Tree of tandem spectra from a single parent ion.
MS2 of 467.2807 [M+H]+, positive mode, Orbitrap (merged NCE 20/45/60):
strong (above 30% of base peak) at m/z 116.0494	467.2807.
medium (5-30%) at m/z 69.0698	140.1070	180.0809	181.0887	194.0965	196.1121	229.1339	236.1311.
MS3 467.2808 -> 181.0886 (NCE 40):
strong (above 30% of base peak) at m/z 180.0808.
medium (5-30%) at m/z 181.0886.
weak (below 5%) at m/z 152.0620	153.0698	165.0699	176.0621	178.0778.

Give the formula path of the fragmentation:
C30H35N4O+ -(C17H24N3O)-> C13H11N+
formula: C30H34N4O
smiles: N#Cc1ccc(CNC(=O)CCCCCN2CCN(c3ccccc3-c3ccccc3)CC2)cc1
